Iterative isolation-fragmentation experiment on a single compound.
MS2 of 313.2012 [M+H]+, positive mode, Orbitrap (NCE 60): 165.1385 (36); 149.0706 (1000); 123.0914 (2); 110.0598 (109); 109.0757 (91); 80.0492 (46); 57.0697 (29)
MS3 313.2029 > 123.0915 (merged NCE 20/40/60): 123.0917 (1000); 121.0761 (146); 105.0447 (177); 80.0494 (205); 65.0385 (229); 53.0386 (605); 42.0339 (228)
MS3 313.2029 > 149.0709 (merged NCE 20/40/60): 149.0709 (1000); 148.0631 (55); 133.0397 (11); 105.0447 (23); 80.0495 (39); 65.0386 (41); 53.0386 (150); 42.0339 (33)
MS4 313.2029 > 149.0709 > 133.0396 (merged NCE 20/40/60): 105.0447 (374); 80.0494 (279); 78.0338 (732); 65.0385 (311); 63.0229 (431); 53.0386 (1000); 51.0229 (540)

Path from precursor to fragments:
C18H25N4O+ -(C11H14N2O)-> C7H11N2+
C18H25N4O+ -(C10H16N2)-> C8H9N2O+ -(CH4)-> C7H5N2O+
{"formula": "C18H24N4O", "smiles": "Cc1cc(NC(=O)N(Cc2ccccn2)CC(C)C)cc(C)n1"}
